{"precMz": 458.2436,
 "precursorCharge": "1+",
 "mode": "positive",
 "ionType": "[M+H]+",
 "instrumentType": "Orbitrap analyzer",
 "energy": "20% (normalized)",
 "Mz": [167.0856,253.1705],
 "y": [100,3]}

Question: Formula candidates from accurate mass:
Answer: C28H31N3O3 (-0.5 ppm), C15H36ClN9O3S (+2.8 ppm), C19H39NO9S (+3.9 ppm); 61 CHNOPSFCl formulas within 5 ppm
Question: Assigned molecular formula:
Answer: C28H31N3O3
Question: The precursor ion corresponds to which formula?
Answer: C28H32N3O3+
Question: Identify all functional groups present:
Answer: ester; methoxy; tertiary amine; urea; benzene ring; piperazine
Question: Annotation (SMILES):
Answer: COC(=O)C(Cc1ccccc1)NC(=O)N1CCN(C(c2ccccc2)c2ccccc2)CC1
